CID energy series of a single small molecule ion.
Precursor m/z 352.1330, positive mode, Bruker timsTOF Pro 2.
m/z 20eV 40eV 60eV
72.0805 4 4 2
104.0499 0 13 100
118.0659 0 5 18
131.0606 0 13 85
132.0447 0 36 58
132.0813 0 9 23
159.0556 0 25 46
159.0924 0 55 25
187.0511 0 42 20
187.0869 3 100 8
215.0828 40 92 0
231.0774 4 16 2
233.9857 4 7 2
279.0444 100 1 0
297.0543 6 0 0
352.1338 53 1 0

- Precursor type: [M+H]+
- What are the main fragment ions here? 279.0444 C12H11N2O4S+, 215.0828 C12H11N2O2+, 187.0869 C11H11N2O+, 187.0511 C10H7N2O2+, 159.0924 C10H11N2+, 159.0556 C9H7N2O+, 118.0659 C8H8N+
- Which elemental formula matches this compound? C16H21N3O4S
- Give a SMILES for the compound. CCN(CC)S(=O)(=O)c1ccc2nc(O)cc(C(=O)NCC)c2c1
- Compound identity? 6-(diethylsulfamoyl)-N-ethyl-2-hydroxyquinoline-4-carboxamide
